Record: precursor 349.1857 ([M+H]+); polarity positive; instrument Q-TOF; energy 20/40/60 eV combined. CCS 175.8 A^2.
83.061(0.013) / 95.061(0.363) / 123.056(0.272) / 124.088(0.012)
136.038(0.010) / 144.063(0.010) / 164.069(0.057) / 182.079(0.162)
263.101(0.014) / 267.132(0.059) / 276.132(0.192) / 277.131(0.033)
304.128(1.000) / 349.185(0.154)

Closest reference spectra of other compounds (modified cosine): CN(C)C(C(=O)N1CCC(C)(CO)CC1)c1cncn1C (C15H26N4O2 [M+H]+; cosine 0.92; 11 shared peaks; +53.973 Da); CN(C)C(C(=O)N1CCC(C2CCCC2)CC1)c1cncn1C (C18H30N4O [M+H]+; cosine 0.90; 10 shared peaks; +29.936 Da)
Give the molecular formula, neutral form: C15H23F3N4O2
Functional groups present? amide, alcohol, tertiary amine, piperidine, imidazole, trifluoromethyl
Which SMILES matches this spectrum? N(C)(C)C(C(=O)N1CCC(CO)(C(F)(F)F)CC1)c1cncn1C
